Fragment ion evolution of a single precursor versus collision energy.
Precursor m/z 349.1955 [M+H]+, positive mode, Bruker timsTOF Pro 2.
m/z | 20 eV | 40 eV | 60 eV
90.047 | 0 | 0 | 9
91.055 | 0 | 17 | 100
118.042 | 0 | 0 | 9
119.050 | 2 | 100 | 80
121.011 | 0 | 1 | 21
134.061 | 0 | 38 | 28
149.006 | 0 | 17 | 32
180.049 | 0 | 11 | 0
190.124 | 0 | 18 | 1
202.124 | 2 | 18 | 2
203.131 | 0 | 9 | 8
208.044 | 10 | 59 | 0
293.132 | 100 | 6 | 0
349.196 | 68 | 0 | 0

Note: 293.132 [C15H21N2O2S+] is the top peak at low CE, replaced by 91.055 [C7H7+] once the energy is high.
Interpreted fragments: 293.132 C15H21N2O2S+; 208.044 C10H10NO2S+; 202.124 C13H16NO+; 190.124 C12H16NO+; 180.049 C9H10NOS+; 149.006 C8H5OS+; 134.061 C8H8NO+; 121.011 C7H5S+. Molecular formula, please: C19H28N2O2S. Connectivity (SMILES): C1CCCCN1C(=O)c1cccc(CSCC(=O)NC(C)(C)C)c1.
